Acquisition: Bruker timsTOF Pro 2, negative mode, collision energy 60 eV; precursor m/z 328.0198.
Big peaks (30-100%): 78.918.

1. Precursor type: [M-H]-
2. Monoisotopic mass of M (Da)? 329.0263
3. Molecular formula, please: C13H16BrNO4
4. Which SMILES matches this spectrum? CC(C)Oc1cc(Br)cc(C(=O)NCCC(=O)O)c1
5. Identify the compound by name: 3-{[3-bromo-5-(propan-2-yloxy)phenyl]formamido}propanoic acid
